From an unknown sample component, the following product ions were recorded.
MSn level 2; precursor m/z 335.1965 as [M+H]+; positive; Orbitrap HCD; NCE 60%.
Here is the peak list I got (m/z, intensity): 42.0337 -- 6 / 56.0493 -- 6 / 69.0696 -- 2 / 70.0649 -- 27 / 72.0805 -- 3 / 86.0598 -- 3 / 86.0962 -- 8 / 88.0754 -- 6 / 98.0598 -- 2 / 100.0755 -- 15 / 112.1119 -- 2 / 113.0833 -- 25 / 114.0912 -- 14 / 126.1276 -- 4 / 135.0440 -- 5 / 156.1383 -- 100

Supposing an [M+H]+ ion, M works out to 335.1965 - 1.0073 = 334.1892 Da.
Mass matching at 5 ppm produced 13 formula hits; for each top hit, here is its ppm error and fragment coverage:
C18H26N2O4 -0.1 ppm, 100%
C11H26N8O2S -2.2 ppm, 98%
C13H27ClN6O2 +2.5 ppm, 98%
Going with C18H26N2O4 here - most fragments fit it, -0.1 ppm off, RDBE 7.
Annotated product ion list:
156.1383 C9H18NO+, loss of C9H9NO3
114.0912 C6H12NO+, loss of C12H15NO3
113.0833 C6H11NO+, loss of C12H16NO3
100.0755 C5H10NO+, loss of C13H17NO3; methylene-morpholinium
86.0962 C5H12N+, loss of C13H15NO4
70.0649 C4H8N+, loss of C14H19NO4
42.0337 C2H4N+, loss of C16H23NO4
Substructures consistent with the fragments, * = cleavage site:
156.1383 *C(C)N1CCOC(C(C)C)C1
Formula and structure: C18H26N2O4; CC(C)C1CN(C(C)C(=O)NCc2ccc(C(=O)O)cc2)CCO1
